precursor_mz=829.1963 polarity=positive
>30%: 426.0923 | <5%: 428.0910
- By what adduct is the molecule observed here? [2M+Na]+
- Calc. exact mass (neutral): 403.1024
- Which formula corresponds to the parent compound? C19H21N3O3S2
- Which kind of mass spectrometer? Bruker timsTOF Pro 2
- Collision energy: 40 eV
- Collision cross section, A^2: 289.9
